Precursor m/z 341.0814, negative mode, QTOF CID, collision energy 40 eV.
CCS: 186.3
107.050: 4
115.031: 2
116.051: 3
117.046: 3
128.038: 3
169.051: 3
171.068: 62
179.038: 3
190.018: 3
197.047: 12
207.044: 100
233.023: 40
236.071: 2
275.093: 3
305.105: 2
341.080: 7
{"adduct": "[M-H]-", "candidate_formulas": "C17H15ClN4O2 (+0.9 ppm), C12H15FN6O3S (-6.9 ppm), C18H18N2OS2 (+7.7 ppm), C14H25Cl2O3P (-9.2 ppm), C11H22N2O6S2 (-9.5 ppm); 103 CHNOPSFCl formulas within 10 ppm", "formula": "C17H15ClN4O2", "smiles": "C1CC1c1occc1C(=O)Nc1ccc(-c2n[nH]c(C)n2)c(Cl)c1", "name": "N-[3-chloro-4-(5-methyl-1H-1,2,4-triazol-3-yl)phenyl]-2-cyclopropylfuran-3-carboxamide"}
